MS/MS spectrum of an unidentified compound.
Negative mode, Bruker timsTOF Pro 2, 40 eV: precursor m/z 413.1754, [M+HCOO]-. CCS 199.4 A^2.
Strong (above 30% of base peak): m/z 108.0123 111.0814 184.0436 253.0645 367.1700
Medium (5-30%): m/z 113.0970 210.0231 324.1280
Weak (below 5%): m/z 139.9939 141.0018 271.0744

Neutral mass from [M+HCOO]-: 413.1754 - 44.9982 = 368.1772 Da.
Accurate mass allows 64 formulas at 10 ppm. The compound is C18H28N2O4S (+0.6 ppm, 6 rings plus double bonds).
Sub-formulas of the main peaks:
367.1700 C18H27N2O4S-, loss of formic acid from the adduct (CH2O2)
324.1280 C16H22NO4S-, loss of C3H7NO2
253.0645 C11H13N2O3S-, loss of C8H16O3
184.0436 C8H10NO2S-, loss of C11H19NO4
113.0970 C7H13O-, loss of C12H16N2O5S
111.0814 C7H11O-, loss of C12H18N2O5S
108.0123 C2H6NO2S-, loss of C17H23NO4
Answer: C18H28N2O4S, CN(C)S(=O)(=O)c1cccc(C(=O)NCCOC2CCCCCC2)c1
